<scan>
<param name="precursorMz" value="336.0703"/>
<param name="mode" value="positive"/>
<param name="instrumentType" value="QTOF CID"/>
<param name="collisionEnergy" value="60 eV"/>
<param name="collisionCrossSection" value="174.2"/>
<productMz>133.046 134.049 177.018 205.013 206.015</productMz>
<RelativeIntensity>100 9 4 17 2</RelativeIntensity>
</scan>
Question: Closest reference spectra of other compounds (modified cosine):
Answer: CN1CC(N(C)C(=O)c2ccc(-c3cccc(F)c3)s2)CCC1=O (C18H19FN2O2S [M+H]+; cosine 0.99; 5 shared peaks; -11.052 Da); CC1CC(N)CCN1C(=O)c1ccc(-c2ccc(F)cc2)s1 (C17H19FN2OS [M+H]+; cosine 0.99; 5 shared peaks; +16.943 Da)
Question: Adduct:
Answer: [M+H]+
Question: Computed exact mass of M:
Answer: 335.0628
Question: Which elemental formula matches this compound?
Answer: C16H14FNO4S
Question: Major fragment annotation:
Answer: 205.013 C11H6FOS+
Question: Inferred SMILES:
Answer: O=C(O)C1CN(C(=O)c2ccc(-c3ccc(F)cc3)s2)CCO1
